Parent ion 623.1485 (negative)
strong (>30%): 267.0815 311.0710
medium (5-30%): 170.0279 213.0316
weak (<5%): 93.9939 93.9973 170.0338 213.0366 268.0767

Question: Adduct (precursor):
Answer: [2M-H]-
Question: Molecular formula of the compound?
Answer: C13H16N2O5S
Question: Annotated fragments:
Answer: 311.0710 C13H15N2O5S-, 170.0279 C7H8NO2S-, 93.9973 CH4NO2S-
Question: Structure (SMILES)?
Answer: CNS(=O)(=O)c1cccc(C(=O)N2CCC(C(=O)O)C2)c1
Question: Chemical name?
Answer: 1-[3-(methylsulfamoyl)benzoyl]pyrrolidine-3-carboxylic acid
Question: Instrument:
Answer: Bruker timsTOF Pro 2
Question: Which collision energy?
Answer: 60 eV
Question: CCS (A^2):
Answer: 229.6
